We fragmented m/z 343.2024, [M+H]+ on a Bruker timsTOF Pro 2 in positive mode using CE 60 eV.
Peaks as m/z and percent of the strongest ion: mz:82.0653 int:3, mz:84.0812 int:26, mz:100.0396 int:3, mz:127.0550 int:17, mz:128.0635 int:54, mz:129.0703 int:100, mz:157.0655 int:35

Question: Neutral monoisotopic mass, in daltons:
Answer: 342.1943
Question: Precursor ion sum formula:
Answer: C20H27N2O3+
Question: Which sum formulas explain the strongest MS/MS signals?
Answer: 157.0655 C11H9O+, 129.0703 C10H9+, 128.0635 C10H8+, 127.0550 C10H7+, 84.0812 C5H10N+
Question: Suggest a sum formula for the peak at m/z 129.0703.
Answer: C10H9+
Question: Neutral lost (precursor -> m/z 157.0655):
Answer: C9H18N2O2
Question: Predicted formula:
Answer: C20H26N2O3
Question: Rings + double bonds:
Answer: 9
Question: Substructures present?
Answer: alcohol, urea, benzene ring, pyrrolidine
Question: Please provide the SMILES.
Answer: CC(C)Oc1ccc2ccccc2c1CNC(=O)N1CCC(C)(O)C1
